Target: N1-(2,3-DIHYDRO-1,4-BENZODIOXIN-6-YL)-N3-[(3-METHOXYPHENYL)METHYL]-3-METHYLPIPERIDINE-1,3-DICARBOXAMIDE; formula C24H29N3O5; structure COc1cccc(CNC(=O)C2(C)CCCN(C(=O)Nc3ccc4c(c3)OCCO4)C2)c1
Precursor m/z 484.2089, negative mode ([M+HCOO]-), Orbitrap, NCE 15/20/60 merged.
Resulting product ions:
mz,intensity
44.9977,3
192.1020,28
261.1599,100
438.2027,36
